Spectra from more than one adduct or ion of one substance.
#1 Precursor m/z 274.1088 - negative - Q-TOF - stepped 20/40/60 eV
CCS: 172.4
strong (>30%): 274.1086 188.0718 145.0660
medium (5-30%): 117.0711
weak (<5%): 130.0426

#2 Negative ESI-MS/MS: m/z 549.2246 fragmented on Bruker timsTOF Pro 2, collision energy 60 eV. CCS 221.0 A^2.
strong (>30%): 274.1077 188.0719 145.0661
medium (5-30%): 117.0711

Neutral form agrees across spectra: 275.1161 from 274.1088 as [M-H]-, 275.1159 from 549.2246 as [2M-H]-.
Question: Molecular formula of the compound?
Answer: C15H17NO4
Question: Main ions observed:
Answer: from the [2M-H]- precursor, 274.1077 C15H16NO4-; 188.0719 C11H10NO2-; 145.0661 C10H9O-; 117.0711 C9H9-
Question: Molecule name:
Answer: (3S)-3-[(6-methyl-2H-chromen-3-yl)formamido]butanoic acid
Question: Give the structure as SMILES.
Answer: N(C(=O)C1=Cc2cc(C)ccc2OC1)C(C)CC(=O)O
